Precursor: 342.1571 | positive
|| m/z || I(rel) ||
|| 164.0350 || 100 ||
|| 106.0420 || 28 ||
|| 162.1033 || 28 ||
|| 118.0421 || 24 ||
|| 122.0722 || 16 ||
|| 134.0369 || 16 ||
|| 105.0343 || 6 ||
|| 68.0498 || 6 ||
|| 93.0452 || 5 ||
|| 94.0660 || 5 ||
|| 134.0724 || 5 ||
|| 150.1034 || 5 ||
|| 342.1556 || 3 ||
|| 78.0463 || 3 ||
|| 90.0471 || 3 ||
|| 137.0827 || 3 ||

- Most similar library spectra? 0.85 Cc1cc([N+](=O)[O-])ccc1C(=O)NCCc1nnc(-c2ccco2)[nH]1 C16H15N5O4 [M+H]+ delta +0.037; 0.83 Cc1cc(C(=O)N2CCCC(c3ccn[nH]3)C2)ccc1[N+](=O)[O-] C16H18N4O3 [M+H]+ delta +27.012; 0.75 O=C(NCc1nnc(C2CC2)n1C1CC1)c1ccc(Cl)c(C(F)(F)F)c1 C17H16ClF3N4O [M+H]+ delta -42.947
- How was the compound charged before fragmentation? [M+H]+
- Possible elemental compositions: C10H25ClN7O2P (+0.7 ppm), C14H26ClF2N3S (-1.7 ppm), C17H19N5O3 (+3.0 ppm), C12H25FN3O5P (-5.2 ppm), C22H19N3O (-8.8 ppm); 43 CHNOPSFCl formulas within 10 ppm
- Which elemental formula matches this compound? C17H19N5O3
- Can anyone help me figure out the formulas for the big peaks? 164.0350 C8H6NO3+, 162.1033 C9H12N3+, 122.0722 C6H8N3+, 105.0343 C7H5O+, 93.0452 C5H5N2+
- Name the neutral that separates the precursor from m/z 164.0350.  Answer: C9H14N4
- Indicative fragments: 105.0343 = benzoyl
- Canonical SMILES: Cc1cc([N+](=O)[O-])ccc1C(=O)NCc1nnc(C2CC2)n1C1CC1
- Name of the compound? N-[(4,5-dicyclopropyl-4H-1,2,4-triazol-3-yl)methyl]-2-methyl-4-nitrobenzamide
- MS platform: Bruker timsTOF Pro 2
- Which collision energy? 40 eV
- Collision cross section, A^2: 187.8
